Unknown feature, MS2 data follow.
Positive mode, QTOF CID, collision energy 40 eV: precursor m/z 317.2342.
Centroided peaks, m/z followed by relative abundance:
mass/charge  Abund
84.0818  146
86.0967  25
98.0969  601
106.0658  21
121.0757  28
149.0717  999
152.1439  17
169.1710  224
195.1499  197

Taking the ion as [M+H]+, the neutral mass is 317.2342 - 1.0073 = 316.2269 Da.
Filtering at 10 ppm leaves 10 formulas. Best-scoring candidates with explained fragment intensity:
C15H29FN4O2 -1.7 ppm, 54%
C18H28N4O +1.9 ppm, 99%
C16H33N2O2P -3.3 ppm, 54%
C11H25FN10 +6.8 ppm, 56%
C15H32N4OS -8.7 ppm, 54%
The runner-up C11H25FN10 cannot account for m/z 149.0717, which C18H28N4O explains as C8H9N2O+.
C18H28N4O (+1.9 ppm, RDBE 7) gives the best fit to the product ions.
Which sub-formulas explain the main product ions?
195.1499 C11H19N2O+, loss of C7H10N2
169.1710 C10H21N2+, loss of C8H8N2O
149.0717 C8H9N2O+, loss of C10H20N2
98.0969 C6H12N+, loss of C12H17N3O
84.0818 C5H10N+, loss of C13H19N3O; tetrahydropyridinium (piperidine type)
Annotation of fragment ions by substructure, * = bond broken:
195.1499 *C(=O)N1CCC(CN2CCCCC2)C1
169.1710 *N1CCC(CN2CCCCC2)C1
149.0717 *C(=O)Nc1ccc(C)nc1C
98.0969 *CN1CCCCC1
Conclusion: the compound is C1CCCN(CC2CCN(C(=O)Nc3ccc(C)nc3C)C2)C1, formula C18H28N4O.
